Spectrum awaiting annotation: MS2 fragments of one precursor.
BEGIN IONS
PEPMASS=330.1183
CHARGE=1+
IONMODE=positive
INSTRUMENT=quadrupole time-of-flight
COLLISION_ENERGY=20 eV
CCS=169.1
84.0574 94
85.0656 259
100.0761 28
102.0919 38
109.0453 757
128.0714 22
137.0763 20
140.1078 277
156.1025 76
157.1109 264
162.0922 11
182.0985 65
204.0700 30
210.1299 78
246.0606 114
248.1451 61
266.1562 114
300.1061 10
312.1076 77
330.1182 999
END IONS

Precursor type [M+H]+; M(neutral) = 330.1183 - 1.0073 = 329.1110 Da.
Mass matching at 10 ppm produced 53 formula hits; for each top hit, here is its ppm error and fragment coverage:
C10H15F4N5O3 -0.2 ppm, 87%
C13H14F3N5O2 +3.2 ppm, 89%
C15H20FNO4S +4.0 ppm, 100%
C9H21FN5O3PS +7.1 ppm, 100%
Tied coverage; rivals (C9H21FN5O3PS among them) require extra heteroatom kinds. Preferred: C15H20FNO4S, +4.0 ppm, RDBE 6.
Major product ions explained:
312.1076 C15H19FNO3S+, loss of water (H2O)
246.0606 C10H13FNO3S+, loss of C5H8O
157.1109 C8H15NO2+, loss of C7H6FO2S
140.1078 C8H14NO+, loss of C7H7FO3S
109.0453 C7H6F+, loss of C8H15NO4S; fluorobenzyl
85.0656 C5H9O+, loss of C10H12FNO3S
84.0574 C5H8O+, loss of C10H13FNO3S
Putative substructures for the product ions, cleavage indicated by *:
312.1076 *CCCC(*)CNC(=O)C(C)S(=O)(=O)Cc1ccccc1F
246.0606 *NC(=O)C(C)S(=O)(=O)Cc1ccccc1F
157.1109 *C(C)C(=O)NCC1CCCO1
109.0453 *Cc1ccccc1F
Match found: C15H20FNO4S / CC(C(=O)NCC1CCCO1)S(=O)(=O)Cc1ccccc1F
